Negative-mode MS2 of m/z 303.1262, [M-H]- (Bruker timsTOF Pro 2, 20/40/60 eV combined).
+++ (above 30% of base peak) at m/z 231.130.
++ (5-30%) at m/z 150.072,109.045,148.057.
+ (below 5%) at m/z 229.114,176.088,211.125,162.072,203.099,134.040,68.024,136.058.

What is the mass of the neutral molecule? 304.1336. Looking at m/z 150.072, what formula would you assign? C9H9FN-. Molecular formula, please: C15H17FN4O2. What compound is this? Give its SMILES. O=C(O)C(c1ccc(F)cc1)N1CCCC(n2ccnn2)C1.
